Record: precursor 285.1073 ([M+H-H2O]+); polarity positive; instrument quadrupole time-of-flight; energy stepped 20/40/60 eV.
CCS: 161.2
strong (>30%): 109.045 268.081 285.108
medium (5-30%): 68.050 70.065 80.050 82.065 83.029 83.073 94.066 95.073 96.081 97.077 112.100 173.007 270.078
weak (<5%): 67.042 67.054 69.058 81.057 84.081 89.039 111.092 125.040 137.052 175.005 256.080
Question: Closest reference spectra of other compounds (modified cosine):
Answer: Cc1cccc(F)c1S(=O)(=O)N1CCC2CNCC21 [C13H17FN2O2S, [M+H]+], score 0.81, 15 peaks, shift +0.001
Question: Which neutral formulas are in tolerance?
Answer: C13H19FN2O3S (+1.8 ppm), C10H18ClF3N4O (-5.1 ppm), C10H17F3N2O5 (+5.4 ppm), C21H18S (-7.7 ppm); 48 CHNOPSFCl formulas within 10 ppm
Question: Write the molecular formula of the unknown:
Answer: C13H19FN2O3S
Question: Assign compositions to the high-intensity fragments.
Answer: 268.081 C13H15FNO2S+, 173.007 C7H6FO2S+, 112.100 C6H12N2+, 109.045 C7H6F+, 96.081 C6H10N+, 95.073 C6H9N+, 82.065 C5H8N+, 70.065 C4H8N+
Question: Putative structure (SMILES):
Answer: Cc1cc(F)ccc1S(=O)(=O)N1CCC(O)(CN)CC1
Question: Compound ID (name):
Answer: 4-(aminomethyl)-1-(4-fluoro-2-methylbenzenesulfonyl)piperidin-4-ol
